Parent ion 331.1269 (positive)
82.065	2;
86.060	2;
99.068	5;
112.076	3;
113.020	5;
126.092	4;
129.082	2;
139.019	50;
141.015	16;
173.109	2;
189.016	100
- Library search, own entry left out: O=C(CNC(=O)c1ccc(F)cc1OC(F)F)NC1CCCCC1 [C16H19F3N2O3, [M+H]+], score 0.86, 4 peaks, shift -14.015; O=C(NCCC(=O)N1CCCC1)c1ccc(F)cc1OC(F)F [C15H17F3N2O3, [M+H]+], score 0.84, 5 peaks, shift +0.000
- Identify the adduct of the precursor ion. [M+H]+
- Formula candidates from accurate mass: C15H17F3N2O3 (+1.5 ppm), C12H18F4N2O4 (-2.0 ppm), C11H19N6O4P (-2.8 ppm), C8H23ClN8S2 (+6.2 ppm), C10H15F5N6O (-9.5 ppm); 65 CHNOPSFCl formulas within 10 ppm
- Which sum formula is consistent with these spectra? C15H17F3N2O3
- Can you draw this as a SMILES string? CN1CCOC2CN(C(=O)c3ccc(F)cc3OC(F)F)CC21
- Instrument: Bruker timsTOF Pro 2
- Collision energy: 40 eV
- CCS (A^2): 172.4
